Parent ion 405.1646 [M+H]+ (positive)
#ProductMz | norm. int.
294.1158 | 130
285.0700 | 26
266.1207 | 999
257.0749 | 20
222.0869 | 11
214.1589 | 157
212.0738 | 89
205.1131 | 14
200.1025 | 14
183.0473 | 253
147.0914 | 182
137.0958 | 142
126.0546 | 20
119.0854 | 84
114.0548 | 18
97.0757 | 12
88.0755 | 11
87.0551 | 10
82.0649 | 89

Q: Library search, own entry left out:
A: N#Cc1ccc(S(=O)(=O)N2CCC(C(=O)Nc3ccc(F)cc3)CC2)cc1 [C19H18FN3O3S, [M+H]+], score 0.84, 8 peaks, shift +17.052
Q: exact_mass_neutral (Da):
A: 404.1570
Q: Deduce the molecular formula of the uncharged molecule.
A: C21H25FN2O3S
Q: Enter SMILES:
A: Cc1cc(C)c(S(=O)(=O)N2CCCC(C(=O)Nc3ccccc3F)C2)c(C)c1
Q: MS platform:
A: Orbitrap ID-X
Q: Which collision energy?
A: NCE 30
